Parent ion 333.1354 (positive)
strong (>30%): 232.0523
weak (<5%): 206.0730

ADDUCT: [M+H]+
NEUTRAL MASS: 332.1292
FORMULA: C18H21ClN2O2
FRAGMENTS: 232.0523 C13H11ClNO+
SMILES: CCn1cc(-c2ccc(Cl)cc2)cc1C(=O)NCC1CCCO1
NAME: 4-(4-CHLOROPHENYL)-1-ETHYL-N-[(OXOLAN-2-YL)METHYL]-1H-PYRROLE-2-CARBOXAMIDE
INSTRUMENT: Orbitrap ID-X
COLLISION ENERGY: NCE 30
